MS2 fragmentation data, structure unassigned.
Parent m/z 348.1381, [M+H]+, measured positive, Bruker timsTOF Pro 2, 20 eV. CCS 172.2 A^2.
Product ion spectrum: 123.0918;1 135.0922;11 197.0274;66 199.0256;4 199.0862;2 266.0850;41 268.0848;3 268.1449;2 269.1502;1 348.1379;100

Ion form [M+H]+; neutral M computed as 348.1381 - 1.0073 = 347.1308.
71 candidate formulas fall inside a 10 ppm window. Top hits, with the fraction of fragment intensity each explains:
C15H15F2N7O +0.6 ppm, 99%
C17H21N3O3S +1.3 ppm, 100%
C15H23F2N3S2 +2.0 ppm, 99%
C15H26NO4PS -3.4 ppm, 97%
Coverage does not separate C17H21N3O3S from C15H15F2N7O; the formula is C17H21N3O3S (+1.3 ppm, RDBE 9).
Key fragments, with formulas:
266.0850 C13H16NO3S+, loss of C4H6N2
197.0274 C9H9O3S+, loss of C8H13N3
135.0922 C8H11N2+, loss of C9H11NO3S
Suggested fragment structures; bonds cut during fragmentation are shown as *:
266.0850 *C1CCCN1C(=O)c1cccc(CS(C)(=O)=O)c1
197.0274 *C(=O)c1cccc(CS(C)(=O)=O)c1
135.0922 *CCCC(*)c1cnn(C)c1
Answer: 4-{1-[3-(methanesulfonylmethyl)benzoyl]pyrrolidin-2-yl}-1-methyl-1H-pyrazole; C17H21N3O3S; Cn1cc(C2CCCN2C(=O)c2cccc(CS(C)(=O)=O)c2)cn1
